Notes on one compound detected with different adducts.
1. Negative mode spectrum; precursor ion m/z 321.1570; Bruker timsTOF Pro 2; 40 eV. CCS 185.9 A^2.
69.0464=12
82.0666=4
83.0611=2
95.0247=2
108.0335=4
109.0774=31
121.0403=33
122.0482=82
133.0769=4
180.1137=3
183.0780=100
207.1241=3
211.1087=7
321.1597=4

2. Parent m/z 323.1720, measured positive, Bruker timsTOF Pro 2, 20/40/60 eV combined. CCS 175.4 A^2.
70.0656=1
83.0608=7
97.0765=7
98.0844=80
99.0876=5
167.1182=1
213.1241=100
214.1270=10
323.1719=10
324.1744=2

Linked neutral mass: 322.1643 from 321.1570 as [M-H]-, 322.1647 from 323.1720 as [M+H]+
Q: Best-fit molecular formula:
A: C15H22N4O4
Q: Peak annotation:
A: from the [M-H]- precursor, 183.0780 C8H11N2O3-, 122.0482 C6H6N2O-, 121.0403 C6H5N2O-, 109.0774 C6H9N2-, 69.0464 C3H5N2-
Q: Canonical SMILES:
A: O=C(O)C1(N2CCN(Cc3nc(C4CC4)no3)CC2)CCOC1
Q: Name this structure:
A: 3-{4-[(3-cyclopropyl-1,2,4-oxadiazol-5-yl)methyl]piperazin-1-yl}oxolane-3-carboxylic acid
